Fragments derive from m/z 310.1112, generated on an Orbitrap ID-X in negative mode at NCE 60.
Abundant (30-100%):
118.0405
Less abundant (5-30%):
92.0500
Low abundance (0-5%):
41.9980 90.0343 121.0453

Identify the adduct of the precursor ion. [M-H]-. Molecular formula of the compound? C16H14FN5O. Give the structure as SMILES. CC(=NNC(=O)Cn1nc2ccccc2n1)c1ccc(F)cc1.
